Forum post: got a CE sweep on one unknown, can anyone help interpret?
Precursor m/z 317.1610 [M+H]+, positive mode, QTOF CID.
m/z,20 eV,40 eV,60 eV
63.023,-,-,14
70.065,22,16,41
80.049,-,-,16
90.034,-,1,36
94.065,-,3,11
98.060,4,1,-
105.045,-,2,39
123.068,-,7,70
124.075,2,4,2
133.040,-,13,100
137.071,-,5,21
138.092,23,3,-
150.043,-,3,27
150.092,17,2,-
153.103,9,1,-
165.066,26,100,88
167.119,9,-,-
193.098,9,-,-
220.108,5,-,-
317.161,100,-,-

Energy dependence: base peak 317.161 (C16H21N4O3+) at low CE -> 133.040 (C7H5N2O+) at high CE.
FRAGMENTS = 165.066 C8H9N2O2+; 150.043 C7H6N2O2+; 138.092 C8H12NO+; 137.071 C7H9N2O+; 133.040 C7H5N2O+; 105.045 C6H5N2+; 94.065 C6H8N+; 90.034 C6H4N+
FORMULA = C16H20N4O3
SMILES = COc1cc(CNC(=O)N2CCCC2c2cc(C)no2)ccn1
